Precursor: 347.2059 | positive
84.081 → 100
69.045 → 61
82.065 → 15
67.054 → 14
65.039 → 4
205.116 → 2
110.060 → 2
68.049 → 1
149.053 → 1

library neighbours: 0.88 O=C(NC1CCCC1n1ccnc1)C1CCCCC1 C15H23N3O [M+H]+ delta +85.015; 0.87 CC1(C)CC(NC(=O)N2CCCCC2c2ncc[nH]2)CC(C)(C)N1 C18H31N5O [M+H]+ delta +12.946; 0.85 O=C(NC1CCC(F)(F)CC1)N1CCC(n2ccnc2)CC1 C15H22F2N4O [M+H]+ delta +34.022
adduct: [M+H]+
formula: C16H25F3N4O
precursor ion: C16H26F3N4O+
fragments: 84.081 C5H10N+; 82.065 C5H8N+; 69.045 C3H5N2+
diagnostic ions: 84.081 = tetrahydropyridinium (piperidine type)
smiles: C1CN(C(=O)NC(CC(C)(C)C)C(F)(F)F)CCC1n1ccnc1
instrument: Bruker timsTOF Pro 2
collision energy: 60 eV
ccs: 180.3
